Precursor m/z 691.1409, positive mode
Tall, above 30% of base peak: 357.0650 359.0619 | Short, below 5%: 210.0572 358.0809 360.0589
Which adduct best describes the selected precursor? [2M+Na]+
From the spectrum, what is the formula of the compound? C13H19ClN2O4S
What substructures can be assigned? amide, sulfone, aryl chloride
Suggested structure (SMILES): Cc1noc(Cl)c1CC(=O)NC1CCCC(S(C)(=O)=O)C1
Name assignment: 2-(5-chloro-3-methyl-1,2-oxazol-4-yl)-N-(3-methanesulfonylcyclohexyl)acetamide
Instrument: Bruker timsTOF Pro 2
CE: 20/40/60 eV combined
Collision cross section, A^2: 237.4
